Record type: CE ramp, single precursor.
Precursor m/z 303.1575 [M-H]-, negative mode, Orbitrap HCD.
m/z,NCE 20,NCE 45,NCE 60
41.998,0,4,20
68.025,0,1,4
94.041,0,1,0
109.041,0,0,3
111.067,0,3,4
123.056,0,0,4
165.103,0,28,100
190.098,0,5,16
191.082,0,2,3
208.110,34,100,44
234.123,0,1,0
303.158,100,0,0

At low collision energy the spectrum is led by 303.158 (C14H19N6O2-); at high energy, 165.103 (C9H13N2O-) takes over.
1. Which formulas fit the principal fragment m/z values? 208.110 C10H14N3O2-; 190.098 C10H12N3O-; 165.103 C9H13N2O-; 41.998 CNO-
2. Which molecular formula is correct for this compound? C14H20N6O2
3. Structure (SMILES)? [nH]1c(C(C)(C)C)nc(C)c(C(=O)NC(C)c2ncn[nH]2)c1=O
